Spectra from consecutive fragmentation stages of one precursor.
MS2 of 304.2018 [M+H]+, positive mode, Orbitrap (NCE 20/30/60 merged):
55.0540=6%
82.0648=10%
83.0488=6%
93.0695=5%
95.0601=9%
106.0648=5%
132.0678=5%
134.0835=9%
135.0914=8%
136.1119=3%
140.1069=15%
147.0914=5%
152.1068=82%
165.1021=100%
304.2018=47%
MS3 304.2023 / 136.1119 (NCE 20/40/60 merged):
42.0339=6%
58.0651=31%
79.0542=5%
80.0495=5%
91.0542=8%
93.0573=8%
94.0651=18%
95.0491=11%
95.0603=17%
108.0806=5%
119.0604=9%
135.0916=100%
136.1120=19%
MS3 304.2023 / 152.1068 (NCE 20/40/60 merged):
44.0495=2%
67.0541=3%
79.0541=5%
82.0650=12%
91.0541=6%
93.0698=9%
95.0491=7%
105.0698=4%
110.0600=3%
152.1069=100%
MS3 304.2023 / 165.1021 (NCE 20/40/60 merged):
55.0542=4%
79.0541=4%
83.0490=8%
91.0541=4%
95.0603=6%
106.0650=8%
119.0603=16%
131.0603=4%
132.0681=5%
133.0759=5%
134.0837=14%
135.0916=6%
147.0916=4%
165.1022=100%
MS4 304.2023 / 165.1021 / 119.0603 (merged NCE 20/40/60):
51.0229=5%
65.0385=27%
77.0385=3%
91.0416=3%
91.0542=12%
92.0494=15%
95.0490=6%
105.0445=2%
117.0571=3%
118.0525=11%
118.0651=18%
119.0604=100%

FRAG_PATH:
C17H26N3O2+, minus C8H12N2O2 gives C9H14N+
C17H26N3O2+, minus C8H12N2O gives C9H14NO+
C17H26N3O2+, minus C8H13NO gives C9H13N2O+, minus C2H6O gives C7H7N2+
1. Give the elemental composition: C17H25N3O2
2. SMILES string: Cn1nccc1C1OCCC1CN1CC2CC3CC2C1C3O
